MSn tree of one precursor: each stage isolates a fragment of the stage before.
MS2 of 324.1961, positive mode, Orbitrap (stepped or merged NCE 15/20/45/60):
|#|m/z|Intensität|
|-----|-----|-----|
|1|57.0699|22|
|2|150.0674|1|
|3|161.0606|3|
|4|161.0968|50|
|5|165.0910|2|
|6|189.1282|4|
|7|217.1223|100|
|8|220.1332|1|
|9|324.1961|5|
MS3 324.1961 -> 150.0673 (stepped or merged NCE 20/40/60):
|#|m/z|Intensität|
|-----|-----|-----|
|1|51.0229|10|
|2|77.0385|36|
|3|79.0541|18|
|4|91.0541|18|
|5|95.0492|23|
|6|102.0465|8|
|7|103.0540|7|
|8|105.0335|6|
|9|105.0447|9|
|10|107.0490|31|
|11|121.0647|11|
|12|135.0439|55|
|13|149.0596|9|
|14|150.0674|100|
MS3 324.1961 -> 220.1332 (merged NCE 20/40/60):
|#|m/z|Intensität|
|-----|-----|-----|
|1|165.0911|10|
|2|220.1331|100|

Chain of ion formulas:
C21H26NO2+ -(C8H8)-> C13H18NO2+
ADDUCT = [M+H]+
FORMULA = C21H25NO2
SMILES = Cc1ccccc1NC(=O)CCC(=O)c1ccc(C(C)(C)C)cc1
